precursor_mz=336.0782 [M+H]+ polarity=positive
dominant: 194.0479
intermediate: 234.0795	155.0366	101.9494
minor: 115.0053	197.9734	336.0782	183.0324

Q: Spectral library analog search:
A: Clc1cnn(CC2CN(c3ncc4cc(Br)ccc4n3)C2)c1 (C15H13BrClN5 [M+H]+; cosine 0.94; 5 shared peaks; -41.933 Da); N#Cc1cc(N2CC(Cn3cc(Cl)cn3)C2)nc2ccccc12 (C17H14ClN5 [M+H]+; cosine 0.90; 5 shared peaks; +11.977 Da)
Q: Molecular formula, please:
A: C15H15Cl2N5
Q: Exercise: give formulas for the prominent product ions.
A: 234.0795 C12H13ClN3+; 194.0479 C9H9ClN3+; 155.0366 C7H8ClN2+; 115.0053 C4H4ClN2+
Q: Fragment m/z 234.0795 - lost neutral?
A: C3H3ClN2
Q: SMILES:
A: Cc1nc(N2CC(Cn3cc(Cl)cn3)C2)c(C#N)c(C)c1Cl
Q: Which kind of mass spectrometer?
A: Orbitrap ID-X
Q: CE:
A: 45% (normalized)
